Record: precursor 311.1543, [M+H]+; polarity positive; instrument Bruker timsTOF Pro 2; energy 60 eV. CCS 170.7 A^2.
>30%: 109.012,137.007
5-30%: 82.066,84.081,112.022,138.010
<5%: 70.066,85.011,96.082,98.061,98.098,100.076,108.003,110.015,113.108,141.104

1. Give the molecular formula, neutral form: C14H22N4O2S
2. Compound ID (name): {3-[3-(methylamino)piperidin-1-yl]-3-oxo-1-(thiophen-2-yl)propyl}urea
3. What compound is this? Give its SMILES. s1cccc1C(CC(=O)N1CCCC(NC)C1)NC(N)=O
